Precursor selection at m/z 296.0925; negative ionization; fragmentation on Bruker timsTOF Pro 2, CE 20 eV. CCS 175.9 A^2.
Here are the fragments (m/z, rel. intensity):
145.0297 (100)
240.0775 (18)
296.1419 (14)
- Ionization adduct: [M-H]-
- Possible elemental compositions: C17H15NO4 (-1.1 ppm), C12H24ClNOS2 (+3.3 ppm), C8H14F3N7S (+4.8 ppm), C10H12F5N5 (-5.1 ppm); 38 CHNOPSFCl formulas within 10 ppm
- Formula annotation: C17H15NO4
- Proposed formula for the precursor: C17H14NO4-
- Can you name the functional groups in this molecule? amide, benzene ring, furan
- Inferred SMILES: c1ccc2oc(C(=O)NC(C)c3ccc(C)o3)cc(=O)c2c1
